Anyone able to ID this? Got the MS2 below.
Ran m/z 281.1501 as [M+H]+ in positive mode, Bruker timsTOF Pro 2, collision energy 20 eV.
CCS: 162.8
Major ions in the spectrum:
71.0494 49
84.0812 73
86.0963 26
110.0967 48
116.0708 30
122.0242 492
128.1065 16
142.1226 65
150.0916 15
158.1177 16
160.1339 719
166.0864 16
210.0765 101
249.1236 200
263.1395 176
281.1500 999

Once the [M+H]+ adduct is accounted for, M = 281.1501 - 1.0073 = 280.1428 Da.
Considering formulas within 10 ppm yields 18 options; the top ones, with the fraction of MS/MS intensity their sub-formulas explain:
C14H20N2O4 +1.8 ppm, 99%
C11H21FN2O5 -2.2 ppm, 59%
C12H22F2N2OS +2.6 ppm, 36%
C9H21ClN6O2 +4.9 ppm, 74%
C8H21N6O3P +5.5 ppm, 70%
Top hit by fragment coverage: C14H20N2O4 [+1.8 ppm, RDBE 6]
Formulas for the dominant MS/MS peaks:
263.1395 C14H19N2O3+, loss of water (H2O)
249.1236 C13H17N2O3+, loss of methanol (CH4O)
210.0765 C10H12NO4+, loss of C4H9N
160.1339 C8H18NO2+, loss of C6H3NO2
142.1226 C8H16NO+, loss of C6H5NO3
122.0242 C6H4NO2+, loss of C8H17NO2
110.0967 C7H12N+, loss of C7H9NO4
84.0812 C5H10N+, loss of C9H11NO4
71.0494 C4H7O+, loss of C10H14N2O3
Fragments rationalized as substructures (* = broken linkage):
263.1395 *c1ccc(C(=O)N2CC(COC)OC(C)(C)C2)cn1
249.1236 *CC1CN(C(=O)c2ccc(O)nc2)CC(C)(C)O1
160.1339 *N1CC(COC)OC(C)(C)C1
122.0242 *C(=O)c1ccc(O)nc1
Compound: c1(C(=O)N2CC(COC)OC(C)(C)C2)ccc(O)nc1; Formula: C14H20N2O4
Exact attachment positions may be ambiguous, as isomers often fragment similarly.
